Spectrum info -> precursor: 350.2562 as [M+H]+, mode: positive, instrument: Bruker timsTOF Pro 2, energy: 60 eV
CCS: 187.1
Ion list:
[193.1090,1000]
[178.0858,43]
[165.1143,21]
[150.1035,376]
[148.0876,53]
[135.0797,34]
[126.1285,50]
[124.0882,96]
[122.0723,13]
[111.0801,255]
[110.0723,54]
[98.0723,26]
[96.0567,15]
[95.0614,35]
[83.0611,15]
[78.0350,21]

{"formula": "C18H31N5O2", "smiles": "CCCC1(COC)CCCN1C(=O)NC1CCc2nc(CC)nn2C1", "name": "N-{2-ethyl-5H,6H,7H,8H-[1,2,4]triazolo[1,5-a]pyridin-6-yl}-2-(methoxymethyl)-2-propylpyrrolidine-1-carboxamide"}
